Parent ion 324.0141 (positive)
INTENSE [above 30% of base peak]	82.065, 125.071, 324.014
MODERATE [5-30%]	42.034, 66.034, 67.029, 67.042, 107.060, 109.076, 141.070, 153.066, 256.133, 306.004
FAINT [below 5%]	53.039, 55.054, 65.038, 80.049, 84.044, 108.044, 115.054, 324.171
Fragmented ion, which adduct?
[M+H]+
Write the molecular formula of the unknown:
C13H11BrFN3O
Which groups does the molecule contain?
amide; benzene ring; pyrimidine; aryl fluoride; aryl bromide
Proposed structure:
Cc1cc(C)nc(C(=O)Nc2ccc(Br)cc2F)n1
Instrument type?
Orbitrap ID-X, MSn scans merged into one pseudo-MS2
Which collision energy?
merged NCE 20/30/40/60
